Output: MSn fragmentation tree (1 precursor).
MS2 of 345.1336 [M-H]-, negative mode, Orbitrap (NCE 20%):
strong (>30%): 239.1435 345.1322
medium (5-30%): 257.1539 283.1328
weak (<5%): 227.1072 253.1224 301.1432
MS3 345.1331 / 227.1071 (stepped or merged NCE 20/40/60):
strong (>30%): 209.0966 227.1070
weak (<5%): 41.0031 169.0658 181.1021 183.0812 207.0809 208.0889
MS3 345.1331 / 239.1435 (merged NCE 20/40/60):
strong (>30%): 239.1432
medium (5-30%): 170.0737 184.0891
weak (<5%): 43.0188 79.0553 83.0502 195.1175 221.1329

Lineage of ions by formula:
C19H21O6-, minus C4H6O4 gives C15H15O2-
C19H21O6-, minus C2H2O5 gives C17H19O-
Formula: C19H22O6
Smiles: C=C1CC23CC1C(O)CC2C12C=CC(O)C(C)(C(=O)O1)C2C3C(=O)O
Name: Gibberellin A30
Main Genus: Prunus
